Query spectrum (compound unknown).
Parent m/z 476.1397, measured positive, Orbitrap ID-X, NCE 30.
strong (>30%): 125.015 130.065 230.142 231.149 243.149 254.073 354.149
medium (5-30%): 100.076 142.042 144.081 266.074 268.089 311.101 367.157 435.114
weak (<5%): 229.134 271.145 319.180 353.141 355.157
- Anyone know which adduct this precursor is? [M+H]+
- Calc. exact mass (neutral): 475.1333
- formula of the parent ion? C23H27ClN3O4S+
- What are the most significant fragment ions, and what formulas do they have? 231.149 C14H19N2O+; 142.042 C7H9ClN+; 130.065 C9H8N+; 125.015 C7H6Cl+; 100.076 C5H10NO+
- State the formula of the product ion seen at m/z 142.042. C7H9ClN+
- Seeing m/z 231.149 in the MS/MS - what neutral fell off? C9H8ClNO3S
- Signature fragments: 125.015 = chlorobenzyl
- Neutral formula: C23H26ClN3O4S
- From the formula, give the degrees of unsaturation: 12
- Contained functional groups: amide, sulfone, benzene ring, indole, aryl chloride
- Write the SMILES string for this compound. CCN(CC)C(=O)Cn1cc(S(=O)(=O)CC(=O)NCc2ccccc2Cl)c2ccccc21
